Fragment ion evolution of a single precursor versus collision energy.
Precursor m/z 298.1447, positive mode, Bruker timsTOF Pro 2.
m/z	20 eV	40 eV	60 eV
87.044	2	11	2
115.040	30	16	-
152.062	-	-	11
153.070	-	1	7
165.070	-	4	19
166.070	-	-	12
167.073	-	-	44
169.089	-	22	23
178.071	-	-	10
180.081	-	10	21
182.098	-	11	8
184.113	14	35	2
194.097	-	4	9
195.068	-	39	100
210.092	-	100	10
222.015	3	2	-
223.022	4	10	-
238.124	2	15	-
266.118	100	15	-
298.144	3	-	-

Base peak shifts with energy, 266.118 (C17H16NO2+) first, then 195.068 (C13H9NO+) at the top of the ramp.
Q: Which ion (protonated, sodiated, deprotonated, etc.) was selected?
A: [M+H]+
Q: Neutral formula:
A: C18H19NO3
Q: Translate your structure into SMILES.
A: N(C)(C(=O)CCC(=O)OC)c1ccccc1-c1ccccc1
Q: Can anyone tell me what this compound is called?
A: methyl 3-({[1,1'-biphenyl]-2-yl}(methyl)carbamoyl)propanoate
